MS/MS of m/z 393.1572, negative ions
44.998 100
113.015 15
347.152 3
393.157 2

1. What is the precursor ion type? [M+HCOO]-
2. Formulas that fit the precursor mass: C14H25ClF4N2O (-0.5 ppm), C13H26F2O8 (-1.7 ppm), C17H21FN4O3 (-2.2 ppm), C14H27F3O4S (+2.2 ppm); 33 CHNOPSFCl formulas within 5 ppm
3. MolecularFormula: C17H21FN4O3
4. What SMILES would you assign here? Cc1noc(C)c1CC(=O)NC1CCC(Oc2ncc(F)cn2)CC1
5. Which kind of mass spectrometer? Orbitrap ID-X
6. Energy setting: stepped or merged NCE 15/20/60
